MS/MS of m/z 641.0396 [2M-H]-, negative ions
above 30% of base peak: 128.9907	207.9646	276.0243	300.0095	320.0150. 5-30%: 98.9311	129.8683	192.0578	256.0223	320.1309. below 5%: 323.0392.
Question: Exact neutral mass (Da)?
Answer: 321.0238
Question: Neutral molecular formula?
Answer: C12H13ClFNO4S
Question: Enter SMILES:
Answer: O=C(O)C1CCN(S(=O)(=O)c2c(F)cccc2Cl)CC1
Question: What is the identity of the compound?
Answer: 1-(2-chloro-6-fluorobenzenesulfonyl)piperidine-4-carboxylic acid
Question: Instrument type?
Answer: Bruker timsTOF Pro 2
Question: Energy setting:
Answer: 60 eV
Question: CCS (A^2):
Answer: 221.5
